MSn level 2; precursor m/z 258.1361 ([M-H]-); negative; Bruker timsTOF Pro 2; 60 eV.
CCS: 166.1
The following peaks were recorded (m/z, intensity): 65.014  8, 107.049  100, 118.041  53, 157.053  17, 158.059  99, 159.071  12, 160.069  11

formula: C13H17N5O
precursor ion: C13H16N5O-
smiles: CC(C)CNC(=O)Nc1ccc(-n2cccn2)nc1
